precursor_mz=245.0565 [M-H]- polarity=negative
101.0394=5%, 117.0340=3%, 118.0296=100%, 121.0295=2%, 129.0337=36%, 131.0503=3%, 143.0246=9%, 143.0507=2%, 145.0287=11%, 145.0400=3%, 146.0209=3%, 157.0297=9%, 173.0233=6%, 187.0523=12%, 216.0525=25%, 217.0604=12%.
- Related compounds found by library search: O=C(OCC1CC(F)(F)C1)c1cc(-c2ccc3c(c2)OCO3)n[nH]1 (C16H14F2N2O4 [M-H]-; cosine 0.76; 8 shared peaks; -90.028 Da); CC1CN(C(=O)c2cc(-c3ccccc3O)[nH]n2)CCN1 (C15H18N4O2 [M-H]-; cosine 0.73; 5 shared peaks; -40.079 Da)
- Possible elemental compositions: C12H10N2O4 (-1.1 ppm), C8H14F3O3P (+2.1 ppm), C9H11FN2O5 (-5.8 ppm), C5H15FN4O2S2 (+7.0 ppm), C15H9F3 (-7.6 ppm); 25 CHNOPSFCl formulas within 10 ppm
- Composition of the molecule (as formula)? C12H10N2O4
- Label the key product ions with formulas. 217.0604 C11H9N2O3-; 216.0525 C11H8N2O3-; 187.0523 C10H7N2O2-
- Substructure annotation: ester; methoxy; benzene ring; pyrazole
- Structure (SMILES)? COC(=O)c1cc(-c2ccc3c(c2)OCO3)[nH]n1
- MS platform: Bruker timsTOF Pro 2
- Which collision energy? 40 eV
